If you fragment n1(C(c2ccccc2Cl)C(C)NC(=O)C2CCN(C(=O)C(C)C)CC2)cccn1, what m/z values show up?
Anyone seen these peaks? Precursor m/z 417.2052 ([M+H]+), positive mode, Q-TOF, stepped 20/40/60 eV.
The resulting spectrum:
417.2059, int 48 / 349.1678, int 34 / 279.1258, int 2 / 182.1182, int 3 / 181.1345, int 4 / 168.0581, int 28 / 151.0315, int 3 / 132.0811, int 3 / 116.0621, int 3 / 115.0545, int 2 / 112.0760, int 100 / 94.0652, int 4 / 84.0809, int 24
